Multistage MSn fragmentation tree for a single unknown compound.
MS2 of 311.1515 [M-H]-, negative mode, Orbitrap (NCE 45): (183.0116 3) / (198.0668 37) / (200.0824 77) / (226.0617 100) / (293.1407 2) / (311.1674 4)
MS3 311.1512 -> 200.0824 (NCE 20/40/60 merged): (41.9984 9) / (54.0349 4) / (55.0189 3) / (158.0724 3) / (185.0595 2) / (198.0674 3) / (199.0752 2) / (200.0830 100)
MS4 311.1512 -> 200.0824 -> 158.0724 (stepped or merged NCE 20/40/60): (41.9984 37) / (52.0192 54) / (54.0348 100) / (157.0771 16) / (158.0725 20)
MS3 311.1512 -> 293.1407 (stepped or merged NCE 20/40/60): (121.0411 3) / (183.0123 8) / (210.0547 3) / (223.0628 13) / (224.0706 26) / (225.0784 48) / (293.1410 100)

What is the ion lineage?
C17H19N4O2- -(C6H9NO)-> C11H10N3O- -(C2H2O)-> C9H8N3-
C17H19N4O2- -(H2O)-> C17H17N4O-
FORMULA	C17H20N4O2
SMILES	n1cccc(-c2nc(C)c(CC(=O)NC(C)C3CC3)c(=O)[nH]2)c1
